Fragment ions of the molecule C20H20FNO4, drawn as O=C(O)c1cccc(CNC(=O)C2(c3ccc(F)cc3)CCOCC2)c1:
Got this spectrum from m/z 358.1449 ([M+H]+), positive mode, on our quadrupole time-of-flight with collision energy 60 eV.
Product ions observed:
big peaks, above 30% of base peak: m/z 109.045 [C7H6F+],121.045 [C8H6F+],149.077 [C10H10F+]
mid-size peaks, 5-30%: m/z 101.039 [C8H5+],103.055,115.055 [C9H7+],123.061 [C8H8F+],134.054 [C9H7F+],135.045,135.061 [C9H8F+],146.053 [C10H7F+],147.061 [C10H8F+]
